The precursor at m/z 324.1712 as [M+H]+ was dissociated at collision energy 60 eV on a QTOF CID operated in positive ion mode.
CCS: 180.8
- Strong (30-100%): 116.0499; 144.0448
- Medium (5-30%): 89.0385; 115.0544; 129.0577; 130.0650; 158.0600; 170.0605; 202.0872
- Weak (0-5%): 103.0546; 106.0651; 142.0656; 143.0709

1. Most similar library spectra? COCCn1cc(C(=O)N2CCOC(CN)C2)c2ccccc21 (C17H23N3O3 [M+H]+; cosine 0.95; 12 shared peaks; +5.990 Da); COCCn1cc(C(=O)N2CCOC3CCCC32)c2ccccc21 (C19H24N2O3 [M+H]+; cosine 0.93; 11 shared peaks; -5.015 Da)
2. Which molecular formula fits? C19H21N3O2
3. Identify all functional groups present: amide, methoxy, benzene ring, pyridine, indole
4. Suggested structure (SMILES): COCCn1cc(C(=O)NC(C)c2ccccn2)c2ccccc21
